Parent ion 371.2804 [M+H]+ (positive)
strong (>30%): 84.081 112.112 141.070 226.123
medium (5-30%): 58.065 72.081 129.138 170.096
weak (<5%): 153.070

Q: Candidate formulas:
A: C22H34N4O (-0.4 ppm), C12H32F2N10O (+0.7 ppm), C22H42S2 (+0.9 ppm), C21H38O5 (+3.2 ppm); 9 CHNOPSFCl formulas within 5 ppm
Q: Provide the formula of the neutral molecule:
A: C22H34N4O
Q: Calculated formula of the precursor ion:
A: C22H35N4O+
Q: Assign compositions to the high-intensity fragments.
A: 141.070 C11H9+, 112.112 C7H14N+, 84.081 C5H10N+
Q: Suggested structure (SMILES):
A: NCCCNCCCCNCCCNC(=O)Cc1cccc2ccccc12
Q: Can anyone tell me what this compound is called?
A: Naspm
Q: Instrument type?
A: Orbitrap ID-X
Q: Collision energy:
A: NCE 60%
